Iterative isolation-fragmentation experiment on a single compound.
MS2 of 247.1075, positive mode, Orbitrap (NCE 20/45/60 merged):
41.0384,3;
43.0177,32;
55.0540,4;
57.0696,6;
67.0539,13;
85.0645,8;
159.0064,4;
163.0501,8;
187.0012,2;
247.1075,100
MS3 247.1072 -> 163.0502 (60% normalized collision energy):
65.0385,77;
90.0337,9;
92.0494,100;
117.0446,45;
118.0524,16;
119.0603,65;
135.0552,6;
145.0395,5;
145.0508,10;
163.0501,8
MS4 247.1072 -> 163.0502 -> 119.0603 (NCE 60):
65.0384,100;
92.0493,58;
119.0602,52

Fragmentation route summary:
C13H15N2O3+ -(C5H8O)-> C8H7N2O2+ -(CO2)-> C7H7N2+
1. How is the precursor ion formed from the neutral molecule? [M+H]+
2. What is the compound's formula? C13H14N2O3
3. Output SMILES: O=C(O)c1ccc2c(c1)ncn2CC1CCCO1
